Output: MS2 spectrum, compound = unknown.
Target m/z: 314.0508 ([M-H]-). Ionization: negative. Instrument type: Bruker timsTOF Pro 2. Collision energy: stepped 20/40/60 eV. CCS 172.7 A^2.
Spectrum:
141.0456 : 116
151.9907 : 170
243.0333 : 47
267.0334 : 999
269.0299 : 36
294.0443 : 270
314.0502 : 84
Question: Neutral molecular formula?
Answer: C16H11ClFN3O
Question: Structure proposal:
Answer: O=C(Nc1ccc(Cl)cc1F)c1ccc(-n2cccn2)cc1
Question: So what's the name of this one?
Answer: N-(4-chloro-2-fluorophenyl)-4-(1H-pyrazol-1-yl)benzamide
